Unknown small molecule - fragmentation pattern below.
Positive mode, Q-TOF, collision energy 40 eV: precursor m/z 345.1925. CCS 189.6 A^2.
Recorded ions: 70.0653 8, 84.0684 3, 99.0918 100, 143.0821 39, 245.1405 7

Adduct [M+H]+ -> M = 345.1925 - 1.0073 = 344.1852 Da
Elemental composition C18H24N4O3 (+1.1 ppm, RDBE 9), picked from 43 formulas within 10 ppm.
Reading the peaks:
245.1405 C13H17N4O+, loss of C5H8O2 (Boc group as isobutene + CO2)
143.0821 C6H11N2O2+, loss of C12H14N2O
99.0918 C5H11N2+, loss of C13H14N2O3
84.0684 C4H8N2+, loss of C14H17N2O3
70.0653 C4H8N+, loss of C14H17N3O3
The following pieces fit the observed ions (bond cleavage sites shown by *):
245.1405 *N1CCN(Cc2nc3ccccc3c(=O)[nH]2)CC1
143.0821 *CN1CCN(C(=O)O*)CC1
99.0918 *CN1CCN(*)CC1
84.0684 *N1CCN(*)CC1
Structure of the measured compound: tert-butyl 4-[(4-oxo-3,4-dihydroquinazolin-2-yl)methyl]piperazine-1-carboxylate, C18H24N4O3, CC(C)(C)OC(=O)N1CCN(Cc2nc3ccccc3c(=O)[nH]2)CC1.
